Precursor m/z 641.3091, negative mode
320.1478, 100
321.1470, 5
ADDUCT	[2M-H]-
NEUTRAL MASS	321.1576
FORMULA	C17H23NO5
FRAGMENTS	320.1478 C17H22NO5-
INSTRUMENT	Bruker timsTOF Pro 2
COLLISION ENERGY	20 eV
CCS	246.5
